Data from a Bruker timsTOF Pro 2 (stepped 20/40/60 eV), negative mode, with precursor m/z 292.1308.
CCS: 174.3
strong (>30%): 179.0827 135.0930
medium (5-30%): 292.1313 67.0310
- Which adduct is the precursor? [M-H]-
- Which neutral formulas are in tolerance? C14H25ClFNS (+0.2 ppm), C14H19N3O4 (+1.8 ppm), C14H20ClN5 (-9.0 ppm), C11H23N3O4S (-9.7 ppm); 20 CHNOPSFCl formulas within 10 ppm
- Neutral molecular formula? C14H19N3O4
- Going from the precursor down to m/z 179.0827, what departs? C5H7NO2
- Give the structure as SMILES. O=C(O)C1COCCN1C(=O)c1ccn(C2CCCC2)n1
